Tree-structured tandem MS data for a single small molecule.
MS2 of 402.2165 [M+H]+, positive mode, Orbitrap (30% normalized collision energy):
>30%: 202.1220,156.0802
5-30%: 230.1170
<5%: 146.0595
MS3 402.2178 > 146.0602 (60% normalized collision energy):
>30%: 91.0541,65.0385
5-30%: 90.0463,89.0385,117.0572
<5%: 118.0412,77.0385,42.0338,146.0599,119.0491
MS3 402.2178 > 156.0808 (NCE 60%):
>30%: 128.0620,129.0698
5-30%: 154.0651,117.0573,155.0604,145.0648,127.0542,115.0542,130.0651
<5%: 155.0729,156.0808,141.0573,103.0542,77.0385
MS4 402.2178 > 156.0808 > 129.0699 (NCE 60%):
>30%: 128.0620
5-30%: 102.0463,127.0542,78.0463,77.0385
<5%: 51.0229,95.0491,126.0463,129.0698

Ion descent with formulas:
C25H28N3O2+ -(C16H20N2O)-> C9H8NO+
C25H28N3O2+ -(C14H18N2O2)-> C11H10N+ -(CHN)-> C10H9+
formula	C25H27N3O2
smiles	CC(C)CC(C(=O)N1CCc2[nH]c3ccccc3c2C1)N1Cc2ccccc2C1=O
